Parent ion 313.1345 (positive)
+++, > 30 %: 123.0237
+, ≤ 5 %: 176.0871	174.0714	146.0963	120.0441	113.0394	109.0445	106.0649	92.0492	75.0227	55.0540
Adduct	[M+H]+
Neutral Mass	312.1274
Formula	C18H17FN2O2
Smiles	O=C(NCC1CC(=O)N(c2ccccc2)C1)c1ccccc1F
Instrument	Orbitrap ID-X
Collision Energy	60% (normalized)
